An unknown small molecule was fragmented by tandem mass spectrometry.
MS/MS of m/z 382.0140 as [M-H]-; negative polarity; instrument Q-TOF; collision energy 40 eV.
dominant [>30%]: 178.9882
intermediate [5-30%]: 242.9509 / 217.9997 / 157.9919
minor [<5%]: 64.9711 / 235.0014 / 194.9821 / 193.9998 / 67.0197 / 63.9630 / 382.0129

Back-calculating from [M-H]-, 382.0140 + 1.0073 yields a neutral mass of 383.0213 Da.
Elemental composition C14H13ClF3NO4S (+1.8 ppm, RDBE 7), picked from 178 formulas within 10 ppm.
What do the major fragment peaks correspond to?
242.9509 C7H3ClF3O2S-, loss of C7H9NO2
178.9882 C7H3ClF3-, loss of C7H9NO4S
157.9919 C5H4NO3S-, loss of C9H8ClF3O
64.9711 HO2S-, loss of C14H11ClF3NO2
Parts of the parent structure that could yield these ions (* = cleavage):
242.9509 *S(=O)(=O)c1ccc(Cl)cc1C(F)(F)F
178.9882 *c1ccc(Cl)cc1C(F)(F)F
157.9919 *C(NS(*)(=O)=O)c1ccco1
Matched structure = 4-chloro-N-[1-(furan-2-yl)-2-methoxyethyl]-2-(trifluoromethyl)benzene-1-sulfonamide, C14H13ClF3NO4S, COCC(NS(=O)(=O)c1ccc(Cl)cc1C(F)(F)F)c1ccco1
